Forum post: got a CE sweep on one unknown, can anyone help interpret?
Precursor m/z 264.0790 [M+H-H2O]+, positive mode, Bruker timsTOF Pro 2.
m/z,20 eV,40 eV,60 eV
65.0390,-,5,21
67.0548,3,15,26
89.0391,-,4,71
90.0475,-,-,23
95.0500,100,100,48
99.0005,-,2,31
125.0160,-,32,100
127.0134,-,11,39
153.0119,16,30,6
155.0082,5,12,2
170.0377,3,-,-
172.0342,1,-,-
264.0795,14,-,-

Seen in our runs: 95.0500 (C6H7O+) tops the low-energy scan, 125.0160 (C7H6Cl+) tops the high-energy scan.
Major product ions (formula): 153.0119 C8H6ClO+, 125.0160 C7H6Cl+, 95.0500 C6H7O+, 90.0475 C7H6+, 89.0391 C7H5+, 67.0548 C5H7+, 65.0390 C5H5+
What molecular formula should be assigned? C14H16ClNO3
Which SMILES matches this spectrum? Cc1cc(Cl)cc(C(=O)NC2CCCC2C(=O)O)c1
